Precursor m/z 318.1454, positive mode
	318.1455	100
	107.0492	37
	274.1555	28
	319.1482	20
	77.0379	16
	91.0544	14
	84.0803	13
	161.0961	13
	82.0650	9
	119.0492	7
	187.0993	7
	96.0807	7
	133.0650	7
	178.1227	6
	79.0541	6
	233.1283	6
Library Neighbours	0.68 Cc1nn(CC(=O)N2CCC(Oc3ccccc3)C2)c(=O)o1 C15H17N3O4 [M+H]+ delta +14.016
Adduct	[M+H]+
Neutral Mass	317.1376
Candidate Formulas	C16H19N3O4 (+1.8 ppm), C12H23F3NO3P (+4.3 ppm), C9H16FN9O3 (+6.7 ppm); 41 CHNOPSFCl formulas within 10 ppm
Formula	C16H19N3O4
Diagnostic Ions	77.0379 = phenyl
Smiles	Cc1nn(CC(=O)N2CCC(COc3ccccc3)C2)c(=O)o1
Instrument	Bruker timsTOF Pro 2
Collision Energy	stepped 20/40/60 eV
Ccs	170.2
